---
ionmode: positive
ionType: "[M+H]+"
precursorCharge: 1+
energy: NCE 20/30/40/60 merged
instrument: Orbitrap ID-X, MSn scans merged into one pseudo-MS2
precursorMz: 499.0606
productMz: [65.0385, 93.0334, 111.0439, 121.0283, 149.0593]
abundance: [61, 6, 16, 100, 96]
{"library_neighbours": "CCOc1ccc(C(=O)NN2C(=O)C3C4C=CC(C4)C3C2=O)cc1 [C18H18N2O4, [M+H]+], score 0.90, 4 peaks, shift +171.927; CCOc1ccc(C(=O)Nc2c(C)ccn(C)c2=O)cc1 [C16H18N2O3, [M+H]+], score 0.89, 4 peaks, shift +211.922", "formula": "C21H23IO6", "name": "2-acetyl-3,5-diethoxy-6-iodophenyl4-ethoxybenzoate", "smiles": "CCOc1ccc(C(=O)Oc2c(I)c(OCC)cc(OCC)c2C(C)=O)cc1"}
